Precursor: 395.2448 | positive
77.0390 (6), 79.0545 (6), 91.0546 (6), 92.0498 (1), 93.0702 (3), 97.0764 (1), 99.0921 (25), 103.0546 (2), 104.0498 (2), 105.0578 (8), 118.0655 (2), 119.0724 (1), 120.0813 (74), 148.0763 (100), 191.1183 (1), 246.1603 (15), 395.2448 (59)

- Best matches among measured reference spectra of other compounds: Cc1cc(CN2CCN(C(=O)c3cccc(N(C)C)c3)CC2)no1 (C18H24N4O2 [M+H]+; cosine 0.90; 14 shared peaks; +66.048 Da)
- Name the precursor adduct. [M+H]+
- Possible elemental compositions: C23H30N4O2 (+1.6 ppm), C13H31FN10OS (-3.0 ppm), C19H26N10 (+8.5 ppm), C11H27F5N10 (+8.9 ppm); 45 CHNOPSFCl formulas within 10 ppm
- Identify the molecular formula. C23H30N4O2
- Assign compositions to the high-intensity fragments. 246.1603 C14H20N3O+, 148.0763 C9H10NO+, 120.0813 C8H10N+, 105.0578 C7H7N+, 99.0921 C5H11N2+
- Proposed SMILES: Cc1cccc(C)c1NC(=O)CN1CCN(C(=O)c2cccc(N(C)C)c2)CC1
- Instrument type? Bruker timsTOF Pro 2
- Which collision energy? stepped 20/40/60 eV
- Collision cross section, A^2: 208.8
